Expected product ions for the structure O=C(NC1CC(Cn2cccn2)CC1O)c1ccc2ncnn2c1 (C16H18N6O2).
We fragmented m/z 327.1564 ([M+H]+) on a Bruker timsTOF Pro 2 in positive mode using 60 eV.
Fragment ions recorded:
peak_list = [(64.0179, 3), (69.0446, 14), (77.0382, 27), (79.0541, 23), (90.0336, 5), (91.0294, 48), (118.0402, 35), (119.0237, 3), (120.0561, 6), (146.0353, 100), (163.0614, 4)]
CCS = 180.0
